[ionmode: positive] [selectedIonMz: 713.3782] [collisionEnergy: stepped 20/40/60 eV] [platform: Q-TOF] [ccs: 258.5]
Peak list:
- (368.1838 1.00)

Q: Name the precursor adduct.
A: [2M+Na]+
Q: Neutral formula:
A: C20H27NO4
Q: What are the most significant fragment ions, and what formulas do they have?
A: 368.1838 C20H27NNaO4+
